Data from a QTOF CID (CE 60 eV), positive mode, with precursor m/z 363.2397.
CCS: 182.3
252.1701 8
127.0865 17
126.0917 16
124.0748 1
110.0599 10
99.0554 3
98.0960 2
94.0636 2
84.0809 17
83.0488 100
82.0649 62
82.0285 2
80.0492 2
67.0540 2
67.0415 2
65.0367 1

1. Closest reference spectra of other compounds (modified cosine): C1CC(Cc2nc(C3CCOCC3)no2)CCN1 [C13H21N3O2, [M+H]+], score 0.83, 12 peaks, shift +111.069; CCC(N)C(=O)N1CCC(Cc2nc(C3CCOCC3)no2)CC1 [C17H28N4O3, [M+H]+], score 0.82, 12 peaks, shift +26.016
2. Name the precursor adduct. [M+H]+
3. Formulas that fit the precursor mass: C19H30N4O3 (+1.7 ppm), C17H32F2N4S (+2.3 ppm), C13H31N8O2P (+4.6 ppm), C19H30F4N2 (-5.8 ppm), C14H28F2N8O (-8.3 ppm); 22 CHNOPSFCl formulas within 10 ppm
4. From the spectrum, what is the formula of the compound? C19H30N4O3
5. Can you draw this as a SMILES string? CC1(C)CNC1C(=O)N1CCC(Cc2nc(C3CCOCC3)no2)CC1
6. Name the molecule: 1-(3,3-dimethylazetidine-2-carbonyl)-4-{[3-(oxan-4-yl)-1,2,4-oxadiazol-5-yl]methyl}piperidine
